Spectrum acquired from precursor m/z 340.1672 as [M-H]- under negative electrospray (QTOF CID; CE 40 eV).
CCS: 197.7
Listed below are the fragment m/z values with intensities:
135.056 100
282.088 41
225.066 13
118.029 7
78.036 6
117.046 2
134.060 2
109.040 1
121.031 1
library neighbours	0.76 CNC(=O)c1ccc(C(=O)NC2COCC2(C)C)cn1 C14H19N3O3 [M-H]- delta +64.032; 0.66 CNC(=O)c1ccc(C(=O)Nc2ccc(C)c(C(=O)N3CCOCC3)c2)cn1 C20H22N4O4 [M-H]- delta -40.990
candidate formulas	C11H25ClFN7O2 (+0.7 ppm), C13H29Cl2N5O (-1.3 ppm), C19H23N3O3 (+1.6 ppm), C16H30ClF2NS (-3.2 ppm), C16H27N3O3S (-8.3 ppm); 42 CHNOPSFCl formulas within 10 ppm
formula	C19H23N3O3
fragments	282.088 C15H12N3O3-, 135.056 C7H7N2O-, 118.029 C7H4NO-, 78.036 C5H4N-
rdbe	10
smiles	CNC(=O)c1ccc(C(=O)NC(C)c2ccc(OC(C)C)cc2)cn1
name	N2-methyl-N5-{1-[4-(propan-2-yloxy)phenyl]ethyl}pyridine-2,5-dicarboxamide
